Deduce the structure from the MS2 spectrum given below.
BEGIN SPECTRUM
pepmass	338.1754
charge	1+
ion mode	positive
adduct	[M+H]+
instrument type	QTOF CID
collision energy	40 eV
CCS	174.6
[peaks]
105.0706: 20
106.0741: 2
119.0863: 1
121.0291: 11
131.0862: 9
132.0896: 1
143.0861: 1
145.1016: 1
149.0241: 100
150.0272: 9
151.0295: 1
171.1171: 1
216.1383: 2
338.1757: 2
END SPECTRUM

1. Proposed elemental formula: C21H23NO3
2. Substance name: 1-(1,3-dioxaindane-5-carbonyl)-3-[(4-methylphenyl)methyl]piperidine
3. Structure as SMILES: Cc1ccc(CC2CCCN(C(=O)c3ccc4c(c3)OCO4)C2)cc1
